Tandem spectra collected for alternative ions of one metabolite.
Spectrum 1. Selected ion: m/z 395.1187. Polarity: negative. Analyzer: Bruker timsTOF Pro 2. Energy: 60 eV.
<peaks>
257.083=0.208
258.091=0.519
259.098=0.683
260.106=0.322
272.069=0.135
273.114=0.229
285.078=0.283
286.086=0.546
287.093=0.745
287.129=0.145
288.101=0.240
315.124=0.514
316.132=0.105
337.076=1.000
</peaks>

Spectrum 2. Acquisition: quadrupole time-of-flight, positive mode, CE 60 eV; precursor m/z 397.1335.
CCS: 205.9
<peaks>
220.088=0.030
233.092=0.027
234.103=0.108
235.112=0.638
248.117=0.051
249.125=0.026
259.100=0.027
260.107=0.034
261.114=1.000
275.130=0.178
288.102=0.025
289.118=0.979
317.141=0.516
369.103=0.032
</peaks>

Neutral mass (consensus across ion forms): 396.1260 from 395.1187 as [M-H]-; 396.1262 from 397.1335 as [M+H]+
1. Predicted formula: C20H20N4O3S
2. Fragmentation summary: from the [M-H]- precursor, 337.076 C17H13N4O2S-, 315.124 C19H15N4O-, 287.093 C17H11N4O-, 285.078 C17H9N4O-, 259.098 C16H11N4-
3. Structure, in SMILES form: CCN1C(=O)CCc2cc(Nc3ncnc4ccc(S(C)(=O)=O)cc34)ccc21
